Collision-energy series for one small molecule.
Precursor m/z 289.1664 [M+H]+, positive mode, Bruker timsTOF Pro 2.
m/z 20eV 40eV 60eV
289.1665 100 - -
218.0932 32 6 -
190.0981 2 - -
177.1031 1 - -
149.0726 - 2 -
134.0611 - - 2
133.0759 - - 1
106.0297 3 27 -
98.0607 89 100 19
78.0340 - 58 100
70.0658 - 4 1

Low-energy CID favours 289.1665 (C15H21N4O2+), whereas high-energy CID favours 78.0340 (C5H4N+).
FRAGMENTS	218.0932 C11H12N3O2+, 106.0297 C6H4NO+, 98.0607 C5H8NO+, 78.0340 C5H4N+
FORMULA	C15H20N4O2
SMILES	N1(C(=O)N2CCN(C(=O)c3ccccn3)CC2)CCCC1
NAME	1-(pyridine-2-carbonyl)-4-(pyrrolidine-1-carbonyl)piperazine
